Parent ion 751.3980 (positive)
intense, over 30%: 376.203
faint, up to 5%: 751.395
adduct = [2M+H]+
formula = C23H25N3O2
fragments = 376.203 C23H26N3O2+
instrument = Bruker timsTOF Pro 2
collision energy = 20 eV
ccs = 262.8
